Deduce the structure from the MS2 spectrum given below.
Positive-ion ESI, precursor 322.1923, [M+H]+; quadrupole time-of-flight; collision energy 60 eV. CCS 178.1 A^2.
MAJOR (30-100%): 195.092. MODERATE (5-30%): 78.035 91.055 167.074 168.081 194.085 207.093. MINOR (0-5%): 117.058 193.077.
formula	C20H23N3O
smiles	COCC(NCc1c(-c2ccccc2)nc2ccccn12)C1CC1
